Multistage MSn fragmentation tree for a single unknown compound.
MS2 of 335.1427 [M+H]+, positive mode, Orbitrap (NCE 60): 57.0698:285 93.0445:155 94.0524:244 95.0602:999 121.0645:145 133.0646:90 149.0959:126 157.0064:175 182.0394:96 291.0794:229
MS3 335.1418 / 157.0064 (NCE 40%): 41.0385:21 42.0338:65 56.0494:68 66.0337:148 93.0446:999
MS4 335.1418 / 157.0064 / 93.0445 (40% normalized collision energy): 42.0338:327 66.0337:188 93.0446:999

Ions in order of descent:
C17H23N2O3S+, minus C12H18O gives C5H5N2O2S+, minus O2S gives C5H5N2+
Formula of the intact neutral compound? C17H22N2O3S. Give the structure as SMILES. CCOc1ccc(C(C)(C)C)cc1S(=O)(=O)Nc1ccncc1.
